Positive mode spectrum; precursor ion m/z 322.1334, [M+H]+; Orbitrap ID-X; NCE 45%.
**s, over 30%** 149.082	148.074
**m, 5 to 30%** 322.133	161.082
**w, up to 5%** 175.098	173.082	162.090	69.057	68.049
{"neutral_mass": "321.1259", "precursor_ion": "C14H20N5O2S+", "fragments": "175.098 C9H11N4+; 161.082 C8H9N4+; 149.082 C7H9N4+; 148.074 C7H8N4+; 69.057 C4H7N+", "formula": "C14H19N5O2S", "rdbe": "8", "groups": "aniline nitrogen, sulfonamide, piperazine, pyrazole", "smiles": "Cc1cc2c(N3CCN(S(=O)(=O)C4CC4)CC3)nccn2n1", "name": "1-(cyclopropanesulfonyl)-4-{2-methylpyrazolo[1,5-a]pyrazin-4-yl}piperazine"}
